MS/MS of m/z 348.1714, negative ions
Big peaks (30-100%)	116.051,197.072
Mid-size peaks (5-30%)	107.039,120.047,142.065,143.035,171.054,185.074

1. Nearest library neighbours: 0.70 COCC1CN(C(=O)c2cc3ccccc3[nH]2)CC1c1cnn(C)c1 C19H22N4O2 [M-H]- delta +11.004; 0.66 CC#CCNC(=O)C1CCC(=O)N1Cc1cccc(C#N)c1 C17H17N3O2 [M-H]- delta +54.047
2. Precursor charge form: [M-H]-
3. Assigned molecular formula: C21H23N3O2
4. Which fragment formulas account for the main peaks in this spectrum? 197.072 C12H9N2O-, 185.074 C11H9N2O-, 116.051 C8H6N-
5. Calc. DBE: 12
6. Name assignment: 3-[4-(2-ethoxyphenyl)piperazine-1-carbonyl]-1H-indole
7. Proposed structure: CCOc1ccccc1N1CCN(C(=O)c2c[nH]c3ccccc23)CC1
8. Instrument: Bruker timsTOF Pro 2
9. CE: 60 eV
10. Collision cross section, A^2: 206.0
